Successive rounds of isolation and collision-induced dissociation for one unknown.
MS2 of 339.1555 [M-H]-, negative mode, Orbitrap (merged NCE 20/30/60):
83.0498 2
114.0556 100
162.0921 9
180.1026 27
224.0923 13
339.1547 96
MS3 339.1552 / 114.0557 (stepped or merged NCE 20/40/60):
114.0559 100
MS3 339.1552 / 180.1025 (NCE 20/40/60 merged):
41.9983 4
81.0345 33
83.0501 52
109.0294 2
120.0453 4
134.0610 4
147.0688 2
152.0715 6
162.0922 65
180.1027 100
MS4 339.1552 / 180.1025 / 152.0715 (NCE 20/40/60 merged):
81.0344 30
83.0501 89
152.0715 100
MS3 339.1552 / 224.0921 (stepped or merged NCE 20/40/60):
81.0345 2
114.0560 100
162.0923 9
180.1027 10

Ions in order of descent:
C16H23N2O6-, minus C11H15NO4 gives C5H8NO2-
C16H23N2O6-, minus C6H9NO4 gives C10H14NO2-, minus C2H4 gives C8H10NO2-
C16H23N2O6-, minus C5H9NO2 gives C11H14NO4-
{"formula": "C16H24N2O6", "smiles": "O=C(O)C1CCCN1C(=O)CCCCC(=O)N1CCCC1C(=O)O", "name": "Miridesap"}
